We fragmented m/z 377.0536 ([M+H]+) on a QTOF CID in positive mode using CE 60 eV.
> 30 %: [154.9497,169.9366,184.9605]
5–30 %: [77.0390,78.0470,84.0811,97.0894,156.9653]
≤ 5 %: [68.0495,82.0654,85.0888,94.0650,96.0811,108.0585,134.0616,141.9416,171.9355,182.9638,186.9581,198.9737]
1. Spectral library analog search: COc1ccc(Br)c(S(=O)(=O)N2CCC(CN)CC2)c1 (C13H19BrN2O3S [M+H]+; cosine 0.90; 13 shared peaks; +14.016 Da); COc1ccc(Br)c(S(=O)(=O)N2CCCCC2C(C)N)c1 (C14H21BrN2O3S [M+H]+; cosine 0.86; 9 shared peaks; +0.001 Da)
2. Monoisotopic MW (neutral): 376.0456
3. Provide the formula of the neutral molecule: C14H21BrN2O3S
4. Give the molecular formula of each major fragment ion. 184.9605 C7H6BrO+; 169.9366 C6H3BrO+; 154.9497 C6H4Br+
5. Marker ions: 84.0811 = tetrahydropyridinium (piperidine type); 77.0390 = phenyl
6. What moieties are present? methoxy; secondary amine; sulfonamide; benzene ring; piperidine; aryl bromide
7. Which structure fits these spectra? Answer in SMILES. c1(Br)ccc(OC)cc1S(=O)(=O)N1CCC(CNC)CC1
